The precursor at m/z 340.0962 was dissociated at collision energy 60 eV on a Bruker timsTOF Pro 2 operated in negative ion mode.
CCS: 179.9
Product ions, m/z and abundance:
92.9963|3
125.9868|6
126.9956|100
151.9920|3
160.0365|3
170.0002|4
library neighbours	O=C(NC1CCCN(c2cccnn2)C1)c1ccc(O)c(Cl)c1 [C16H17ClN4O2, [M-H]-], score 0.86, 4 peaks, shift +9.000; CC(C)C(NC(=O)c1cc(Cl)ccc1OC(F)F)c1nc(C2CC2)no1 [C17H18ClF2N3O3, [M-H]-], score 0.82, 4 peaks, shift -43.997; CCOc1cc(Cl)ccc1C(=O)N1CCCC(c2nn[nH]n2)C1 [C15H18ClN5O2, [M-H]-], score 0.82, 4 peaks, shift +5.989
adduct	[M-H]-
formula	C16H20ClNO5
smiles	CCOc1cc(Cl)ccc1C(=O)N1CCC(COC)(C(=O)O)C1
